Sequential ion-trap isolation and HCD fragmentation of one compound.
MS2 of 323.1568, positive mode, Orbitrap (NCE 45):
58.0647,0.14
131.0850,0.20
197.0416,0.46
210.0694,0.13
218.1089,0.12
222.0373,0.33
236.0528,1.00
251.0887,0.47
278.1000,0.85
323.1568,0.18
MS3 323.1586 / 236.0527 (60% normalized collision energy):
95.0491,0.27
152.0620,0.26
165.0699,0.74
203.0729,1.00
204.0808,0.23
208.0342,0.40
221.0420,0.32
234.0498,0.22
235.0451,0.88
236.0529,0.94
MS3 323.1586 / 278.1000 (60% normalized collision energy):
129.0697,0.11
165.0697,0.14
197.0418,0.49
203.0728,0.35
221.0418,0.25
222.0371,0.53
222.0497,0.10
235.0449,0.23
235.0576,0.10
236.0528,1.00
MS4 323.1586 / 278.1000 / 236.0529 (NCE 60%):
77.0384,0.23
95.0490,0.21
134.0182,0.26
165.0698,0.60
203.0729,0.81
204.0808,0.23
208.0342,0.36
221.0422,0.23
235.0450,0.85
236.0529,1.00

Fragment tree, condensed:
C20H23N2S+, minus C5H13N gives C15H10NS+
C20H23N2S+, minus C2H7N gives C18H16NS+, minus C3H6 gives C15H10NS+
Question: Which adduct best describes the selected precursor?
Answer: [M+H]+
Question: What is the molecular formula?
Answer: C20H22N2S
Question: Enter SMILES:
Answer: c1ccc2c(c1)Sc1ccccc1C(C#N)C2CCCN(C)C
